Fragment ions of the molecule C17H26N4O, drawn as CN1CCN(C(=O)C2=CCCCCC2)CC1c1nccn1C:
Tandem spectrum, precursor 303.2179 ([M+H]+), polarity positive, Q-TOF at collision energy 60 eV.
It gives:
peaks <- data.frame(moz = c(67.055, 77.039, 79.055, 83.062, 91.055, 93.071, 95.086, 98.084, 99.092, 123.081, 149.108, 221.165),
  i = c(9, 5, 4, 31, 6, 22, 100, 3, 3, 12, 6, 4),
  ion = c("C5H7+", "C6H5+", "C6H7+", "C4H7N2+", "C7H7+", "C7H9+", "C7H11+", "C5H10N2+", "C5H11N2+", "C8H11O+", "C9H13N2+", "C13H21N2O+"))
CCS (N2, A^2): 171.3
